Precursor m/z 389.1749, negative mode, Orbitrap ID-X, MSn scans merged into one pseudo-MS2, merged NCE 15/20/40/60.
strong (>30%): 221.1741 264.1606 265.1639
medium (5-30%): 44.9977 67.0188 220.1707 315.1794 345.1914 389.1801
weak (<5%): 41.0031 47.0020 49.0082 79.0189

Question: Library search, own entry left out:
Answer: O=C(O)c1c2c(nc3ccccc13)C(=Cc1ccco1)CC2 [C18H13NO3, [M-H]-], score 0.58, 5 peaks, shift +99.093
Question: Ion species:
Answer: [M+Cl]-
Question: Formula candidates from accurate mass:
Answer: C20H26N4O2 (-0.2 ppm), C12H28ClFN8O (-1.0 ppm), C17H30ClF3N2 (+1.5 ppm), C17H32F2O3S (+4.2 ppm); 19 CHNOPSFCl formulas within 5 ppm
Question: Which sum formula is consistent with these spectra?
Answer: C20H26N4O2
Question: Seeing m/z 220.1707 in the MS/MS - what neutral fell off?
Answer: C6H4ClN3O
Question: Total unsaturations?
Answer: 10
Question: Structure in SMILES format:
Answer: CCC(C(=O)NC1CCCN(c2cccnn2)C1)c1ccc(OC)cc1
Question: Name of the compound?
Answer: 2-(4-methoxyphenyl)-N-[1-(pyridazin-3-yl)piperidin-3-yl]butanamide
